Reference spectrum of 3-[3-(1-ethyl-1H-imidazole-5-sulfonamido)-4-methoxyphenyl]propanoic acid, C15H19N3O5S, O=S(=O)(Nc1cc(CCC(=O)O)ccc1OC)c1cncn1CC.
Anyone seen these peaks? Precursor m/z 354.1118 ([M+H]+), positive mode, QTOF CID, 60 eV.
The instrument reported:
30-100%: 134.0603 [C8H8NO+] 106.0654 [C7H8N+]
5-30%: 104.0503 [C7H6N+] 136.0759 [C8H10NO+] 77.0391 [C6H5+] 120.0811 [C8H10N+] 91.0548 [C7H7+] 180.0656 [C9H10NO3+] 121.0533 [C7H7NO+] 79.0548 [C6H7+] 97.0764 [C5H9N2+]
